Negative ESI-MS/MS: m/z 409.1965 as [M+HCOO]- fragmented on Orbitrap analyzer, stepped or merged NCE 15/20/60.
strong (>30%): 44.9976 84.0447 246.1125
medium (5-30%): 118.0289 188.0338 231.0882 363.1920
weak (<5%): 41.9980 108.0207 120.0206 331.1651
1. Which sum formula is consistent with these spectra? C19H28N2O5
2. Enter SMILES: COC(=O)CCCNC(=O)C(CC(C)C)NC(=O)c1ccc(OC)cc1
